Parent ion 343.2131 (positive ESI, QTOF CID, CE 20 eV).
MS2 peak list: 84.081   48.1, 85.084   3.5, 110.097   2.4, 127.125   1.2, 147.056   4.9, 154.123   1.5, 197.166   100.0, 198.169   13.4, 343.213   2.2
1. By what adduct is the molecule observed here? [M+H]+
2. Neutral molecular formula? C19H26N4O2
3. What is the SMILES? CC(C)C(=O)N1CCC(NC(C)c2nnc(-c3ccccc3)o2)CC1
